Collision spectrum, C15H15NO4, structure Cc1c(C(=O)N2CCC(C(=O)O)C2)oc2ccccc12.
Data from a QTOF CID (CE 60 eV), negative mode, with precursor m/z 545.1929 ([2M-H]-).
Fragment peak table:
5-30%: 103.055 [C8H7-] / 228.104 [C14H14NO2-] / 272.094 [C15H14NO4-]. 30-100%: 131.051 [C9H7O-].
